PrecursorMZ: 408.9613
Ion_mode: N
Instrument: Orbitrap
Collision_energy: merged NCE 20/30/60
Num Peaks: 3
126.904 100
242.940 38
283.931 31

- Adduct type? [M-H]-
- Write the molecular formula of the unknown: C14H11IN4OS
- Fragment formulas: 126.904 I-
- Enter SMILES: CC(=O)c1nnc(-c2cccs2)n1Nc1ccc(I)cc1
